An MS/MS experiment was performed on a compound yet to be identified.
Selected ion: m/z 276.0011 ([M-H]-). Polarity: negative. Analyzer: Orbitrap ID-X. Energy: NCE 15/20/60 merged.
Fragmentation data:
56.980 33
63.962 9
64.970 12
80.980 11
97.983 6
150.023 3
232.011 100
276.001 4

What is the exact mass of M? 277.0079
Ion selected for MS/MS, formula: C9H10NO5S2-
Suggest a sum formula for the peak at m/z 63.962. O2S-
Detected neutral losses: CO2 (carbon dioxide) to 232.011
Empirical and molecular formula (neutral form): C9H11NO5S2
Rings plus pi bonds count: 5
Write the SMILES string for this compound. C1CN(S(=O)(=O)c2ccc(C(=O)O)s2)CCO1
